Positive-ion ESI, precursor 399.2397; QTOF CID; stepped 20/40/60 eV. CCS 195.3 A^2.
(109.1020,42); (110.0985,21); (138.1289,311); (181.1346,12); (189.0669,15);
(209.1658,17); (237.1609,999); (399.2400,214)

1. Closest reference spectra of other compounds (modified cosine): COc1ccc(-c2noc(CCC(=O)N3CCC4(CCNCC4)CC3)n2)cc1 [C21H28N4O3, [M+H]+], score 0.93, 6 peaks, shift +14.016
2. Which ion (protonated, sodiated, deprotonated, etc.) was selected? [M+H]+
3. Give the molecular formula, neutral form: C22H30N4O3
4. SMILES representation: CCOc1ccc(-c2noc(CCC(=O)N3CCC4(CCNCC4)CC3)n2)cc1
